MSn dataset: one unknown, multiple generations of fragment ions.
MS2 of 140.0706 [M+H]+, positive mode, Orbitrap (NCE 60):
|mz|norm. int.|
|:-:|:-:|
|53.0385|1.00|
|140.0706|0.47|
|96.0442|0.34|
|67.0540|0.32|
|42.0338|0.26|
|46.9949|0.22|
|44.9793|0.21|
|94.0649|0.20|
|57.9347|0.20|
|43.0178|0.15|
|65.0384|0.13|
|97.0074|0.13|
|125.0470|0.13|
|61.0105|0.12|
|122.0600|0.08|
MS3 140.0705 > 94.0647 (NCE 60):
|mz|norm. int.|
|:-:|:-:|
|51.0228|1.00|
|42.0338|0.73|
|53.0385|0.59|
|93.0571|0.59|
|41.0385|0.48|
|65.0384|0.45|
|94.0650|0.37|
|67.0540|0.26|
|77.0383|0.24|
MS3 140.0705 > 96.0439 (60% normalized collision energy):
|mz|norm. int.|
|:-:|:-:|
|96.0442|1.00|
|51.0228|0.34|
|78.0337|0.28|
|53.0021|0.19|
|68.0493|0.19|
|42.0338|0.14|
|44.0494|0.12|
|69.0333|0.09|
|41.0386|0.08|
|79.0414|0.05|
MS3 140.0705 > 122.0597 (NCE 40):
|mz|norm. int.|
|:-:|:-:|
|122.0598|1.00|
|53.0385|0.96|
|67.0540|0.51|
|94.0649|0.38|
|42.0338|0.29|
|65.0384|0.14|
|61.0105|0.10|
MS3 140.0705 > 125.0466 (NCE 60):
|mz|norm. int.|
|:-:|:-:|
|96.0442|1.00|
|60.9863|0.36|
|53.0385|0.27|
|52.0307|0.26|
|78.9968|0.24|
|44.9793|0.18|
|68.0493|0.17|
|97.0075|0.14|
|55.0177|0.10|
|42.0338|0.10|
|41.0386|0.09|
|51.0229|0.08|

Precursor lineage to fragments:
C7H10NO2+ -(CH2O2)-> C6H8N+
C7H10NO2+ -(C2H4O)-> C5H6NO+
C7H10NO2+ -(H2O)-> C7H8NO+
C7H10NO2+ -(CH3)-> C6H7NO2+
Formula: C7H9NO2
Smiles: Cc1c(O)c(=O)ccn1C
Name: deferiprone
